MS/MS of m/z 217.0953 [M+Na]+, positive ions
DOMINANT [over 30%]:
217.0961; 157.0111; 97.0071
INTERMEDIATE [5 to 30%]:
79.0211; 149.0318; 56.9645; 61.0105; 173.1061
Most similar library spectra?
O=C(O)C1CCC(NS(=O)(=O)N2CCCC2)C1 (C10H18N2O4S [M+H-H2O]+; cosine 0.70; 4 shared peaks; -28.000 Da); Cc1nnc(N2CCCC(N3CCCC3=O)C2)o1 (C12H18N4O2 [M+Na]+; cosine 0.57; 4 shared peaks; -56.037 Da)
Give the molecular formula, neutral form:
C10H14N2O2
Which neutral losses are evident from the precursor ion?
CO2 (carbon dioxide) to 173.1061
Structure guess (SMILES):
Cc1cc(C(=O)O)nn1C(C)C1CC1
MS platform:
Orbitrap ID-X
Energy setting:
stepped or merged NCE 20/30/60
